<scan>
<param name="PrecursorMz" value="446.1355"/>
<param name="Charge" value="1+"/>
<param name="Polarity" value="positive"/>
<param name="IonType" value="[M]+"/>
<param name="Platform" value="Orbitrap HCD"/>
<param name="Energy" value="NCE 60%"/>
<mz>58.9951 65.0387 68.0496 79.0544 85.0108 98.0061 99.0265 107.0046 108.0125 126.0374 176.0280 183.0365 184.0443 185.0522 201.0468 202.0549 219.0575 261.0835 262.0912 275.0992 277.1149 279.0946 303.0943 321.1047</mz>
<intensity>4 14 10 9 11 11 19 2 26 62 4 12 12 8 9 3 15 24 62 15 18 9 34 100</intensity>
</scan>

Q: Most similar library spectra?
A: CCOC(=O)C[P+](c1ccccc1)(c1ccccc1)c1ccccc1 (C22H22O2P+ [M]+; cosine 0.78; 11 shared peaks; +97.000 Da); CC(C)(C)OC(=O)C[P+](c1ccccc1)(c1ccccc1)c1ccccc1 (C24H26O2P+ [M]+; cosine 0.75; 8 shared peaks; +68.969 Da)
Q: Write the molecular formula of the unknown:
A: C26H25NO2PS+
Q: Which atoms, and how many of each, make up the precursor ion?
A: C26H25NO2PS+
Q: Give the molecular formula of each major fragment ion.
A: 321.1047 C20H18O2P+, 303.0943 C20H16OP+, 277.1149 C19H18P+, 275.0992 C19H16P+, 261.0835 C18H14P+, 183.0365 C12H8P+, 126.0374 C6H8NS+, 98.0061 C4H4NS+
Q: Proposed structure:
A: c1ccccc1[P+](CC(=O)OCCc1scnc1C)(c1ccccc1)c1ccccc1
